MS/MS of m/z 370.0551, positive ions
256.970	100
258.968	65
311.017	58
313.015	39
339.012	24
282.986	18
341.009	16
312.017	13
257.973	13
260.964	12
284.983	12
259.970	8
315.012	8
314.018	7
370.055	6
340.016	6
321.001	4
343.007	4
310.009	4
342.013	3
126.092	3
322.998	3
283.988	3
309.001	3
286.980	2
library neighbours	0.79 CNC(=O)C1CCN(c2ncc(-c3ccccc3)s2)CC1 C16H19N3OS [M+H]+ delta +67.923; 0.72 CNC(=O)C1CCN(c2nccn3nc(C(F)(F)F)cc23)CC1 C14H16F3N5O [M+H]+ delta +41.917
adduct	[M+H]+
formula	C16H17Cl2N3OS
groups	amide, benzene ring, piperidine, thiazole, aryl chloride
smiles	CNC(=O)C1CCN(c2nc(-c3cccc(Cl)c3Cl)cs2)CC1
instrument	Bruker timsTOF Pro 2
collision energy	40 eV
ccs	184.5
